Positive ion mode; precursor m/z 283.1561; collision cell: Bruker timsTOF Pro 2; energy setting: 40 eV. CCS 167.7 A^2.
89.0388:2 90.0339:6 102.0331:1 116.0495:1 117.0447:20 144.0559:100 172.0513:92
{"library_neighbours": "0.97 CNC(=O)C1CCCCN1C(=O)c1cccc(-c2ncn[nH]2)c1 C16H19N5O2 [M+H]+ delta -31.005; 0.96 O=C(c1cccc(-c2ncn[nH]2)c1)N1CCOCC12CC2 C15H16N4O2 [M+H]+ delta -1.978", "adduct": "[M+H-H2O]+", "neutral_mass": "300.1586", "formula": "C16H20N4O2", "smiles": "CC(C)(O)CN(C(=O)c1ccc(-c2ncn[nH]2)cc1)C1CC1"}
